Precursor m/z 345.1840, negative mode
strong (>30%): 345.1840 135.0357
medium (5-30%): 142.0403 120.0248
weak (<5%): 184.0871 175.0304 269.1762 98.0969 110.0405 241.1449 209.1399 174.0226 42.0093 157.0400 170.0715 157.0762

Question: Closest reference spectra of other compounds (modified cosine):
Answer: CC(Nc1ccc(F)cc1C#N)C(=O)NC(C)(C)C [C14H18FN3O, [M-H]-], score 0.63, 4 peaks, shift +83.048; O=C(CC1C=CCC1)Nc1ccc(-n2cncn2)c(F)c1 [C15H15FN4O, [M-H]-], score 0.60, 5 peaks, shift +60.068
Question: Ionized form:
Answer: [M-H]-
Question: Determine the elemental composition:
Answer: C17H23FN6O
Question: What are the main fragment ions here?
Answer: 142.0403 C8H4N3-, 110.0405 C6H5FN-, 98.0969 C6H12N-
Question: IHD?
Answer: 9
Question: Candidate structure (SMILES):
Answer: n1[nH]nc(C(=O)N2CCN(CC(C)C)CC2)c1Nc1ccccc1F
Question: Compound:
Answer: {5-[(2-fluorophenyl)amino]-1H-1,2,3-triazol-4-yl}[4-(2-methylpropyl)piperazin-1-yl]methanone
Question: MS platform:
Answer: Orbitrap ID-X
Question: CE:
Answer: merged NCE 20/45/60
